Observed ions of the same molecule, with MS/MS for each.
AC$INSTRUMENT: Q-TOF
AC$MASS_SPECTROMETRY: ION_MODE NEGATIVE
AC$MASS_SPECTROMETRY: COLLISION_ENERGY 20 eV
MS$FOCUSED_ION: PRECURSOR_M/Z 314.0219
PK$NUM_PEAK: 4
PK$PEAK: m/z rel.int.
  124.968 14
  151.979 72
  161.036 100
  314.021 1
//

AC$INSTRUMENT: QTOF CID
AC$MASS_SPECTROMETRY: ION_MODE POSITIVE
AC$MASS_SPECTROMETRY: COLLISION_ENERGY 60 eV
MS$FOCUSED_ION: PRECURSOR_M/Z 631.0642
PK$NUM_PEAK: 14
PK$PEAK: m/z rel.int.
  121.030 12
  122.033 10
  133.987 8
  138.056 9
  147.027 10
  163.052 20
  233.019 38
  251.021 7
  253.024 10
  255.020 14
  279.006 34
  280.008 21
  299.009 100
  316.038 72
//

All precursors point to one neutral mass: 315.0292 from 314.0219 as [M-H]-, 315.0285 from 631.0642 as [2M+H]+.
Formula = C12H8F3N3O2S
Fragments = from the [2M+H]+ precursor, 299.009 C12H6F3N2O2S+; 133.987 C4H2F2NS+
Smiles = NC(=O)c1ccc(NC(=O)c2scnc2C(F)(F)F)cc1
